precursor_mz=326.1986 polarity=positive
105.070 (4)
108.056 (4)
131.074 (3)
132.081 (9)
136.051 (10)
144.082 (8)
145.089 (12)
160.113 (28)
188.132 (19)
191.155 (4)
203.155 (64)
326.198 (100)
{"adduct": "[M+H]+", "neutral_mass": "325.1903", "formula": "C18H23N5O", "smiles": "Cc1ccc(C)c(N2CCN(CC(=O)Nc3cnccn3)CC2)c1", "instrument": "Bruker timsTOF Pro 2", "collision_energy": "20/40/60 eV combined", "ccs": "185.4"}
